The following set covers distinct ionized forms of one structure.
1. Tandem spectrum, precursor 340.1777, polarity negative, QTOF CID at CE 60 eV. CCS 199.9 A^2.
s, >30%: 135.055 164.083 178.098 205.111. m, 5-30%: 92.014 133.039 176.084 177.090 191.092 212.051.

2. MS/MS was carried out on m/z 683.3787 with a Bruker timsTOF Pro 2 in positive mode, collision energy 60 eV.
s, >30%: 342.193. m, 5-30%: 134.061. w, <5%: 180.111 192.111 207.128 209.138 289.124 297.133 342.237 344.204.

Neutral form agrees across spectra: 341.1850 from 340.1777 as [M-H]-; 341.1857 from 683.3787 as [2M+H]+.
{"formula": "C18H23N5O2", "fragments": "from the [2M+H]+ precursor, 342.193 C18H24N5O2+; 134.061 C8H8NO+", "smiles": "CCc1cnccc1C(=O)N1CCC(c2cc(O)nc(N(C)C)n2)C1"}
